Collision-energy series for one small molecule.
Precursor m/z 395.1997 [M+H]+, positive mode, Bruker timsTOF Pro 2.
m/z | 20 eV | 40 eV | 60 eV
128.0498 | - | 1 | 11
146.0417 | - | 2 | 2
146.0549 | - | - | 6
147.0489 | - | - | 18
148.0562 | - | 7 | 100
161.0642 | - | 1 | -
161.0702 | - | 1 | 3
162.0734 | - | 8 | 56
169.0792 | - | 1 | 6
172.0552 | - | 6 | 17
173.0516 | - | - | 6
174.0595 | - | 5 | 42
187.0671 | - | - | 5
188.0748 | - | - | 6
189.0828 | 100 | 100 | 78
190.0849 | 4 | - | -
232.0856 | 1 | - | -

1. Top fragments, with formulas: 189.0828 C11H10FN2+; 174.0595 C10H7FN2+; 172.0552 C11H7FN+; 128.0498 C9H6N+
2. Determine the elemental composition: C21H23FN6O
3. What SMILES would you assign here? Cn1ccc(C(NC(=O)N2CCC(c3ccncn3)CC2)c2ccc(F)cc2)n1
4. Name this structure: N-[(4-fluorophenyl)(1-methyl-1H-pyrazol-3-yl)methyl]-4-(pyrimidin-4-yl)piperidine-1-carboxamide
